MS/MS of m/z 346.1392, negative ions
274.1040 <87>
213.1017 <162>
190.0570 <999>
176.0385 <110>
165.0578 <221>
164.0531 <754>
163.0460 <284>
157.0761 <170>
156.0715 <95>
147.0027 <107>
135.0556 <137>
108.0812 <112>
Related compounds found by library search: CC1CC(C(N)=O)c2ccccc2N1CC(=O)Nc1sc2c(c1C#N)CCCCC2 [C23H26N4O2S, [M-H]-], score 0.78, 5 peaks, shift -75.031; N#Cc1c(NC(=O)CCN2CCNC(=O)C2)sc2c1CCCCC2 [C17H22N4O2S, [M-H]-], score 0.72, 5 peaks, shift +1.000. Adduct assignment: [M-H]-. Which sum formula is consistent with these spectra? C18H22FN3OS. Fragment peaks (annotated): 190.0570 C10H10N2S-; 164.0531 C9H10NS-; 163.0460 C9H9NS-; 135.0556 C7H7N2O-; 108.0812 C7H10N-. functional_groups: amide, tertiary amine, nitrile, thiophene. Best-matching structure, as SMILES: N#Cc1c(NC(=O)CCN2CCC=C(F)C2)sc2c1CCCCC2. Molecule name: N-{3-cyano-4H,5H,6H,7H,8H-cyclohepta[b]thiophen-2-yl}-3-(5-fluoro-1,2,3,6-tetrahydropyridin-1-yl)propanamide. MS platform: Bruker timsTOF Pro 2. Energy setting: 60 eV. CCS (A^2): 189.3.
